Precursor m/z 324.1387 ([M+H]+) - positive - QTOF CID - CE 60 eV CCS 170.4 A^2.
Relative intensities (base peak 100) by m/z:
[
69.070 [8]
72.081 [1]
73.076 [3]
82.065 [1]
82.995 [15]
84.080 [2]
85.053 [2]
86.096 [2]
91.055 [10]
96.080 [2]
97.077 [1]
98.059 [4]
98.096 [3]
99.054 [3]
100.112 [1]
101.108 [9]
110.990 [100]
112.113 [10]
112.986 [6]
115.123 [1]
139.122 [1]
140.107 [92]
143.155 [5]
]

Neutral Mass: 323.1304
Fragments: 143.155 C8H19N2+; 140.107 C8H14NO+; 112.113 C7H14N+; 110.990 C5H3OS+; 101.108 C5H13N2+; 98.059 C5H8NO+; 82.995 C4H3S+; 69.070 C5H9+
Formula: C15H21N3O3S
Groups: amide; lactam; thiophene
Smiles: O=C(CNC(=O)c1ccsc1)NCCN1CCCCCC1=O
